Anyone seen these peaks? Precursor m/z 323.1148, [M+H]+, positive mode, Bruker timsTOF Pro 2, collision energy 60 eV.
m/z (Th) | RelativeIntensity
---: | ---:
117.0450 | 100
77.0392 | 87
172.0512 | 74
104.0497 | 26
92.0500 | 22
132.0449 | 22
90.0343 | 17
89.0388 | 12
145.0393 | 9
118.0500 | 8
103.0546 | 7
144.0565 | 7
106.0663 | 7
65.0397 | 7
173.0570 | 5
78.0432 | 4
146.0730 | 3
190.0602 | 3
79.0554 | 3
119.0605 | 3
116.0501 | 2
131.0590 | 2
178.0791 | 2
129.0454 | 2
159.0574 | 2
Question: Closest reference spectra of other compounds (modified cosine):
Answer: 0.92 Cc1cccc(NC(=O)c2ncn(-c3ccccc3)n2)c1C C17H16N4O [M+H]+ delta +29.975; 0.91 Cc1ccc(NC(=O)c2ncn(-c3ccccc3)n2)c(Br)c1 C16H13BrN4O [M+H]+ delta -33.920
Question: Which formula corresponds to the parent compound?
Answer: C17H14N4O3
Question: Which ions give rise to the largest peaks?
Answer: 172.0512 C9H6N3O+, 132.0449 C8H6NO+, 104.0497 C7H6N+, 103.0546 C8H7+, 92.0500 C6H6N+, 90.0343 C6H4N+, 89.0388 C7H5+, 77.0392 C6H5+
Question: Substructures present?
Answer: carboxylic acid, amide, benzene ring
Question: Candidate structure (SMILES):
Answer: O=C(O)Cc1cccc(NC(=O)c2ncn(-c3ccccc3)n2)c1
Question: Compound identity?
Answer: 2-[3-(1-phenyl-1H-1,2,4-triazole-3-amido)phenyl]acetic acid
